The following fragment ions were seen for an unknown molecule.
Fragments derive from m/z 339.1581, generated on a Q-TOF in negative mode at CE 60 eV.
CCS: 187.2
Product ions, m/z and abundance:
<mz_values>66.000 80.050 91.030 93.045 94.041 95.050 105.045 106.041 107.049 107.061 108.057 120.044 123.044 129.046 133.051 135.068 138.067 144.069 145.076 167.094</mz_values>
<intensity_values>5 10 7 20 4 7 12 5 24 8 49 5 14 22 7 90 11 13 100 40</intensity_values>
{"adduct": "[M-H]-", "formula": "C17H20N6O2", "smiles": "COC1CN(C(=O)c2cnn3c(C)c(C)ccc23)CC1c1c[nH]nn1", "name": "4-[(3S,4S)-1-{6,7-dimethylpyrazolo[1,5-a]pyridine-3-carbonyl}-4-methoxypyrrolidin-3-yl]-1H-1,2,3-triazole"}
